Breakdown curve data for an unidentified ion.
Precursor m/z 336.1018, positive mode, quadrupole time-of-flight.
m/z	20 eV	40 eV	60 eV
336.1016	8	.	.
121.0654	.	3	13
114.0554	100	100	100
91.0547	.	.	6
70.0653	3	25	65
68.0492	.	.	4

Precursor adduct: [M+H]+. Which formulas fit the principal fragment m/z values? 121.0654 C8H9O+; 114.0554 C5H8NO2+; 70.0653 C4H8N+. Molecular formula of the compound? C15H17N3O4S. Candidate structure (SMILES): COc1cccc(Cc2nnc(SCCN3CCOC3=O)o2)c1.
